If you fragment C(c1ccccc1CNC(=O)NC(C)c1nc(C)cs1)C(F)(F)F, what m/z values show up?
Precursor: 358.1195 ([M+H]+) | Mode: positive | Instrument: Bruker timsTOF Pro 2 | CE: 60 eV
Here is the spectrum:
# Peak m/z,Abund
73.0107,188
100.0219,50
126.0377,1000
128.0336,54
133.0452,132
153.0515,59
Ion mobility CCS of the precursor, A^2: 175.1
